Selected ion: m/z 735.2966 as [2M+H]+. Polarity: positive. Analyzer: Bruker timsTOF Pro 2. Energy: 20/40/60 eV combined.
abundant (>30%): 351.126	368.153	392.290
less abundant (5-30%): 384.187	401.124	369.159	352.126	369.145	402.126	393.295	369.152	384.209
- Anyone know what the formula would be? C19H18FN5O2
- Functional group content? amide, benzene ring, pyrrolidine, pyrazole, pyrimidine, aryl fluoride
- Suggested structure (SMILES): NC(=O)c1cnn2c(C(=O)N3CCCC3Cc3ccc(F)cc3)ccnc12
